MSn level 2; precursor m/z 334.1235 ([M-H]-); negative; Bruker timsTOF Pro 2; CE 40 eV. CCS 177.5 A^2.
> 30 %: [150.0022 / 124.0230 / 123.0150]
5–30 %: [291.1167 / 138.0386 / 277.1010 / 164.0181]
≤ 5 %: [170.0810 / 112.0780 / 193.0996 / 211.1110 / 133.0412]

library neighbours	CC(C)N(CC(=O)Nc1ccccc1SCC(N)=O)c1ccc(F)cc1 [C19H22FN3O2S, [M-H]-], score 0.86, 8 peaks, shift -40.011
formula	C16H21N3O3S
fragments	291.1167 C15H19N2O2S-; 150.0022 C7H4NOS-; 138.0386 C7H8NS-; 124.0230 C6H6NS-; 123.0150 C6H5NS-
rdbe	8
groups	amide; lactam; thioether; benzene ring
name	2-({2-[2-(2-oxoazepan-1-yl)acetamido]phenyl}sulfanyl)acetamide
smiles	NC(=O)CSc1ccccc1NC(=O)CN1CCCCCC1=O
